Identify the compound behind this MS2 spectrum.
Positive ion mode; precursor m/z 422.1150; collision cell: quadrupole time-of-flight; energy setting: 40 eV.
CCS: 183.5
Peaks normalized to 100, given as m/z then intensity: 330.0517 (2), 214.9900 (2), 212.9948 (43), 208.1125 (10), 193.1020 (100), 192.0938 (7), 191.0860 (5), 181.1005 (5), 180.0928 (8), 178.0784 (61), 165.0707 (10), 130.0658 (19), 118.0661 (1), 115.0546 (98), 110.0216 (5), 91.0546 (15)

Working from [M+H]+: M = 422.1150 - 1.0073 = 421.1077 Da.
A 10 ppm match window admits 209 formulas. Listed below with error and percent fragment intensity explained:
C13H18F3N9S2 -0.3 ppm, 100%
C23H20NO5P -0.4 ppm, 100%
C19H21Cl2N5O2 +1.2 ppm, 100%
C20H18F3N3O2S +1.3 ppm, 100%
C12H14F3N9O5 +1.7 ppm, 100%
Tied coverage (C20H18F3N3O2S / C13H18F3N9S2). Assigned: C20H18F3N3O2S | +1.3 ppm | RDBE 12
Assign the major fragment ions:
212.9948 C5H4F3N2O2S+, loss of C15H15N
208.1125 C15H14N+, loss of C5H5F3N2O2S
191.0860 C15H11+, loss of C5H8F3N3O2S
115.0546 C9H7+, loss of C11H12F3N3O2S
91.0546 C7H7+, loss of C13H12F3N3O2S; benzyl/tropylium
Substructures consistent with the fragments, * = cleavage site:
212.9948 *S(=O)(=O)c1cnn(CC(F)(F)F)c1
208.1125 *N1Cc2ccccc2C(c2ccccc2)C1
191.0860 *Cc1ccccc1C(C*)c1ccccc1
Compound: n1(CC(F)(F)F)cc(S(=O)(=O)N2Cc3ccccc3C(c3ccccc3)C2)cn1; Formula: C20H18F3N3O2S
